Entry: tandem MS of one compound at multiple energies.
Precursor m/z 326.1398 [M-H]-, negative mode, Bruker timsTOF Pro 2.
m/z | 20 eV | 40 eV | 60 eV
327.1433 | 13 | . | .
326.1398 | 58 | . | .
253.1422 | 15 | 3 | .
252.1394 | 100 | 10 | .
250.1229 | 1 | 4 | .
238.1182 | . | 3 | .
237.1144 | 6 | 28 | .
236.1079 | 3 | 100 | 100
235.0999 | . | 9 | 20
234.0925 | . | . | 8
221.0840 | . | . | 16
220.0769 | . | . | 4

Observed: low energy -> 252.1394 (C17H18NO-) base peak; high energy -> 236.1079 (C16H14NO-) base peak.
Question: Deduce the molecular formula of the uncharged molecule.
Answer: C19H21NO4
Question: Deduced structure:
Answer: COc1cc(C)c(-c2cncc(C3OCCC3C(=O)O)c2)c(C)c1
